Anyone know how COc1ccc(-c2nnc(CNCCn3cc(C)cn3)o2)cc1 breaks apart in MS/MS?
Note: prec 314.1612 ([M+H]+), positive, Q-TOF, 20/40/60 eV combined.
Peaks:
77.039 32
83.061 243
109.076 60
125.108 22
133.057 22
135.044 115
137.108 22
138.103 999
177.066 100
189.066 20
232.108 32
314.162 94
